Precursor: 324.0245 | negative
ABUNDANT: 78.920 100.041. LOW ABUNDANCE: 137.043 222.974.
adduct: [M-H]-
formula: C14H16BrNO3
precursor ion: C14H15BrNO3-
smiles: Cc1cc(CCC(=O)NC2(C(=O)O)CC2)ccc1Br
instrument: Bruker timsTOF Pro 2
collision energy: 40 eV
ccs: 171.8
